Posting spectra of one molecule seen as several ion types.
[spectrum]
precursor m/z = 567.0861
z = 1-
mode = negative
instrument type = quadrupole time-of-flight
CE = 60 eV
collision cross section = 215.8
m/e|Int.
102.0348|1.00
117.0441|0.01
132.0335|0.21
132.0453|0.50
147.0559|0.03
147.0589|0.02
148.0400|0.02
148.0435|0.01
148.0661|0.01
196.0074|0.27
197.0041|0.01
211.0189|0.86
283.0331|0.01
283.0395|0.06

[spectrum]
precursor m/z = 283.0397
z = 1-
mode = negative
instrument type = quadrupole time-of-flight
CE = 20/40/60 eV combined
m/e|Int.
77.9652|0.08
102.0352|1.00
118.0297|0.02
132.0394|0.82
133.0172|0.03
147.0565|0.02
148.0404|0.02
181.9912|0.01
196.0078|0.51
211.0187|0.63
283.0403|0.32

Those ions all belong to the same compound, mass 284.0467 from 567.0861 as [2M-H]-; 284.0470 from 283.0397 as [M-H]-.
- Identify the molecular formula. C11H12N2O5S
- Fragmentation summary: from the [2M-H]- precursor, 283.0395 C11H11N2O5S-, 196.0074 C8H6NO3S-, 132.0453 C8H6NO-, 102.0348 C7H4N-
- Name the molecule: (2S)-2-(4-cyano-2-methoxybenzenesulfonamido)propanoic acid
- Annotation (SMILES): COc1cc(C#N)ccc1S(=O)(=O)NC(C)C(=O)O
